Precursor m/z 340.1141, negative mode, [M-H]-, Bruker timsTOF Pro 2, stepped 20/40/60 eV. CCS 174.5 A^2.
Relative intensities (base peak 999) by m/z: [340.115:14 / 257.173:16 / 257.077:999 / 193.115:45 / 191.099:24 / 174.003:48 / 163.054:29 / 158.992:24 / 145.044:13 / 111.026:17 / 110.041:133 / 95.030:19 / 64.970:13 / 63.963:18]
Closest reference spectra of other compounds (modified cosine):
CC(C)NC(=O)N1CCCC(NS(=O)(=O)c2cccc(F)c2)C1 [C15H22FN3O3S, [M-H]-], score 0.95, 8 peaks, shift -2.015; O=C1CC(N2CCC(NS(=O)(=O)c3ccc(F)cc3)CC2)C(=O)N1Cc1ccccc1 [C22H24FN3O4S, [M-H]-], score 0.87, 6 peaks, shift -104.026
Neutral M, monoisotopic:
341.1209
Elemental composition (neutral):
C15H20FN3O3S
SMILES:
C=CCNC(=O)N1CCCC(NS(=O)(=O)c2cccc(F)c2)C1
